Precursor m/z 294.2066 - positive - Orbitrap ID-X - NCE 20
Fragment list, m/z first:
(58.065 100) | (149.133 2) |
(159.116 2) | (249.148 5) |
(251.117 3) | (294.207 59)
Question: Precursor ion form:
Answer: [M+H]+
Question: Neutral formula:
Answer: C17H27NO3
Question: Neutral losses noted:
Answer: C2H7N (dimethylamine or ethylamine) to 249.148
Question: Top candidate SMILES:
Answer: CC1=CCCC2(C)OC2C2OC(=O)C(CN(C)C)C2CC1
Question: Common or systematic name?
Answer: DMAPT
